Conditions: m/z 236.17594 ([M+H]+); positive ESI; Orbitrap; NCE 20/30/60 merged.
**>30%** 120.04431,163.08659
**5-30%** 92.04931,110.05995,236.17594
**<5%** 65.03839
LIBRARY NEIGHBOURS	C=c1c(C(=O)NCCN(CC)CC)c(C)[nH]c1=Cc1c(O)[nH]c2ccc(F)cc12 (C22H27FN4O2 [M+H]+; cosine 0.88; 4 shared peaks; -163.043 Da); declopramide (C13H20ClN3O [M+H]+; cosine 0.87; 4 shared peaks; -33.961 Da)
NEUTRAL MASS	235.1685
FORMULA	C13H21N3O
CLASS	Benzenoids > Benzene and substituted derivatives > Benzoic acids and derivatives
SMILES	CCN(CC)CCNC(=O)c1ccc(N)cc1
NAME	Procainamide
